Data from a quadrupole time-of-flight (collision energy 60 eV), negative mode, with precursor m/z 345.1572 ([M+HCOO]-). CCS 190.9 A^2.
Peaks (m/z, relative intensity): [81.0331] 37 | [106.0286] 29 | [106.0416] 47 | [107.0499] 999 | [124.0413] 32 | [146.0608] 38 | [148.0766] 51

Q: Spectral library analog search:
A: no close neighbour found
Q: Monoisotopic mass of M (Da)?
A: 300.1586
Q: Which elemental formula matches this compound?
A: C16H20N4O2
Q: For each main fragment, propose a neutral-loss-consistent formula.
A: 148.0766 C9H10NO-; 107.0499 C7H7O-; 106.0416 C5H4N3-
Q: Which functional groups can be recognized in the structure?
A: urea; benzene ring; pyrazole
Q: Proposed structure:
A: CCCn1cc(NC(=O)NC2COc3ccccc3C2)cn1
